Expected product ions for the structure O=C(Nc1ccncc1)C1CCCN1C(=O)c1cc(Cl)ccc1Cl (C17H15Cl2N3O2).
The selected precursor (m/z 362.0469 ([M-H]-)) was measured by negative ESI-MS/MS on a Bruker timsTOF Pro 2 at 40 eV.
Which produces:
{93.044, 1.00} [C5H5N2-];{188.046, 0.41} [C9H6N3O2-];{164.996, 0.20}
Collision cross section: 194.9
